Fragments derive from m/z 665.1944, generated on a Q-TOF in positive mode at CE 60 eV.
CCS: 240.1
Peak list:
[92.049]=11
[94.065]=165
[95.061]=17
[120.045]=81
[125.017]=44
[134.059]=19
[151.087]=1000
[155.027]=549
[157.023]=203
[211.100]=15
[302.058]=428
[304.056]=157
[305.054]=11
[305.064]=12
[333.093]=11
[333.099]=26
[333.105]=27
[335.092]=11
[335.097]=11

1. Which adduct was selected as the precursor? [2M+H]+
2. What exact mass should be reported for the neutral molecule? 332.0928
3. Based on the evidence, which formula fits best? C17H17ClN2O3
4. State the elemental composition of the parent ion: C34H35Cl2N4O6+
5. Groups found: amide; methoxy; benzene ring; aryl chloride
6. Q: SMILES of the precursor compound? CNC(=O)c1cccc(NC(=O)Cc2cc(Cl)ccc2OC)c1
